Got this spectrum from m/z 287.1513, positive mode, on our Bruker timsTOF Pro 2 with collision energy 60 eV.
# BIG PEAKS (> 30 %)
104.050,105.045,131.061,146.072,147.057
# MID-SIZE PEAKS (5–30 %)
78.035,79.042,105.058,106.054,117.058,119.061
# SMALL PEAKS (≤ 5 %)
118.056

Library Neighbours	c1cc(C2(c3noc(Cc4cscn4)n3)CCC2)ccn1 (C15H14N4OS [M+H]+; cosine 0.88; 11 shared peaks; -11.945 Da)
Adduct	[M+H]+
Candidate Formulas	C15H18N4O2 (+3.7 ppm), C15H26OS2 (+5.3 ppm), C12H22N4O2S (-8.1 ppm); 23 CHNOPSFCl formulas within 10 ppm
Formula	C15H18N4O2
Fragments	147.057 C8H7N2O+; 146.072 C8H8N3+; 117.058 C8H7N+; 105.058 C7H7N+; 105.045 C6H5N2+; 104.050 C7H6N+; 79.042 C5H5N+; 78.035 C5H4N+
Rdbe	9
Smiles	CCNC(=O)Cc1nc(C2(c3ccncc3)CCC2)no1
